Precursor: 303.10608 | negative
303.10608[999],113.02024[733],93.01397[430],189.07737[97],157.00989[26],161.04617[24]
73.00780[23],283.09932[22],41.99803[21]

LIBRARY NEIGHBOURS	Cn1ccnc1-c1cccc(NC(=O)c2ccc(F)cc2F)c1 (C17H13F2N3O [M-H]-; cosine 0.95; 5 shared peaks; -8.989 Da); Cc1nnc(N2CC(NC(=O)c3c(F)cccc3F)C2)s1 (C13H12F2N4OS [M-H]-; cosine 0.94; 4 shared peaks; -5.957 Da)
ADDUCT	[M-H]-
CANDIDATE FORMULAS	C15H14F2N4O (-0.7 ppm), C9H22ClFN4O2S (-0.8 ppm), C10H14F6N4 (+3.6 ppm), C14H18F2O5 (+3.7 ppm); 24 CHNOPSFCl formulas within 5 ppm
FORMULA	C15H14F2N4O
DIAGNOSTIC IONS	41.99803 = cyanate
SMILES	O=C(Nc1cnc(N2CCCC2)nc1)c1cc(F)cc(F)c1
NAME	3,5-DIFLUORO-N-[2-(PYRROLIDIN-1-YL)PYRIMIDIN-5-YL]BENZAMIDE
INSTRUMENT	Orbitrap ID-X
COLLISION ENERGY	NCE 20/45/60 merged
